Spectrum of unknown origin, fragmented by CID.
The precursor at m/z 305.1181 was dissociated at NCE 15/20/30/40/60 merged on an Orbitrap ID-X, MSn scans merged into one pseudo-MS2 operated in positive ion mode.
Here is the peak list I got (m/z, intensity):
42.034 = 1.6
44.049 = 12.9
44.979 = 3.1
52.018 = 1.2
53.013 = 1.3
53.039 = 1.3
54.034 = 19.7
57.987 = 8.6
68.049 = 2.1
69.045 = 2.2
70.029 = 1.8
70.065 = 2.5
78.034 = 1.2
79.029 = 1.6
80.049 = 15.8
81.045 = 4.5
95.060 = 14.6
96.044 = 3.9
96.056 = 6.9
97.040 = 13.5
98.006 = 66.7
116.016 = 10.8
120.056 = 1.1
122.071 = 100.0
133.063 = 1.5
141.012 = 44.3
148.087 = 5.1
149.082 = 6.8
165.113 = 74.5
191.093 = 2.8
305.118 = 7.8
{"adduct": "[M+H]+", "formula": "C13H16N6OS", "smiles": "O=C(NCc1nccs1)N1CCN(c2ncccn2)CC1"}
